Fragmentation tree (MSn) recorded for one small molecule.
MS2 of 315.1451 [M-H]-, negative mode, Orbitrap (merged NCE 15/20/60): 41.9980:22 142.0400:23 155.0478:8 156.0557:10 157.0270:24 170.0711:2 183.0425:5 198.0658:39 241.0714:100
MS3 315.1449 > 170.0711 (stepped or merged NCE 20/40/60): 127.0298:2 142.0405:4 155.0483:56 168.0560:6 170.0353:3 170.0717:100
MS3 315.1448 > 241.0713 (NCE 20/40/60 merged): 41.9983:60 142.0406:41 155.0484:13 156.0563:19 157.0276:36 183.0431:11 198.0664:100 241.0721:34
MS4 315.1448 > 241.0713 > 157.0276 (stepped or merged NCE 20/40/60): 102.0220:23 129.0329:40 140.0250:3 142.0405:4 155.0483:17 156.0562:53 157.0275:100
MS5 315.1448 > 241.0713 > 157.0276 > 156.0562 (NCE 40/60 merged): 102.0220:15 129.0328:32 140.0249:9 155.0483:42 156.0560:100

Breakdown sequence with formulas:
C16H19N4O3- -(C6H11NO3)-> C10H8N3-
C16H19N4O3- -(C4H10O)-> C12H9N4O2- -(C4H6NO)-> C8H3N3O-
{"formula": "C16H20N4O3", "smiles": "CC1Nc2cc(C#N)ccc2NC(=O)C1NC(=O)OC(C)(C)C"}
